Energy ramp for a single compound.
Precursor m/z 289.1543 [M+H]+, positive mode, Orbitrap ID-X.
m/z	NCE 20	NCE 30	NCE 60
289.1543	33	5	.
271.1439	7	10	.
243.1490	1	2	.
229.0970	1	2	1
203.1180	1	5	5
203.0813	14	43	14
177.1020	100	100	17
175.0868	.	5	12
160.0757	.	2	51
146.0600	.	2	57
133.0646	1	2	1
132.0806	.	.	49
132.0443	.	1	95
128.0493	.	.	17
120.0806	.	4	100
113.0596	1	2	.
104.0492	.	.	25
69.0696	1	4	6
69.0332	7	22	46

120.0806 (C8H10N+) becomes the base peak at high energy, while 177.1020 (C10H13N2O+) holds that role at low energy.
formula: C16H20N2O3
smiles: CC1OCCC1C(=O)Nc1ccc2c(c1)C(=O)N(C)CC2
